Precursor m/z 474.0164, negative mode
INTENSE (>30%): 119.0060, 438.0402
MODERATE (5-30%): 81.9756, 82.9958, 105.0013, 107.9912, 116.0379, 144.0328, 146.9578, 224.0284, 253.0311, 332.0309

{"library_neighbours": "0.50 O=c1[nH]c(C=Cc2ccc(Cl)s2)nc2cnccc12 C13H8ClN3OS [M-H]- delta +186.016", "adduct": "[M+Cl]-", "formula": "C18H15F2N3O4S2", "fragments": "438.0402 C18H14F2N3O4S2-, 119.0060 C3HF2N2O-, 107.9912 C5H2NS-", "neutral_losses": "ClH (hydrogen chloride) to 438.0402", "rdbe": "12", "smiles": "C(=O)(NC1CC(C)S(=O)(=O)c2sccc21)c1ccc(-c2noc(C(F)F)n2)cc1", "instrument": "Orbitrap ID-X, MSn scans merged into one pseudo-MS2", "collision_energy": "stepped or merged NCE 15/20/40/60"}
